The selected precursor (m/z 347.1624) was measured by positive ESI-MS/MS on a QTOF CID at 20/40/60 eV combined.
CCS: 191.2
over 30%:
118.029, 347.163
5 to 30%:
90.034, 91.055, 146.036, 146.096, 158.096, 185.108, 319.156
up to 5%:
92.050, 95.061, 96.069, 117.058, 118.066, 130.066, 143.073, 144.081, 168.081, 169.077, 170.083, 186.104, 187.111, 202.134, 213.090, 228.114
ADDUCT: [M+H]+
FORMULA: C19H18N6O
GROUPS: amide, benzene ring, pyrazole
SMILES: CCc1c(NC(=O)c2ccc3[nH]nnc3c2)cnn1-c1ccccc1C
